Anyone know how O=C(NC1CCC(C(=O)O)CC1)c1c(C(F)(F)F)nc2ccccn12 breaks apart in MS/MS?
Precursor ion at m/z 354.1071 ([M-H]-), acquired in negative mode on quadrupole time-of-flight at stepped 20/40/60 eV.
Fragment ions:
[91.030 → 3; 124.076 → 5; 145.020 → 4; 168.068 → 50; 185.033 → 100; 308.113 → 5; 354.105 → 46]
CCS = 182.9
